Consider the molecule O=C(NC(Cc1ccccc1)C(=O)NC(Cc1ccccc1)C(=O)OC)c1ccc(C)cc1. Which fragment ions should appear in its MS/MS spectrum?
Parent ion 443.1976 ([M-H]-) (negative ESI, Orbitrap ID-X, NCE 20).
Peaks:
Intermediate (5-30%) at m/z 367.178, 443.195.
Dominant (30-100%) at m/z 134.060, 276.101, 308.127.
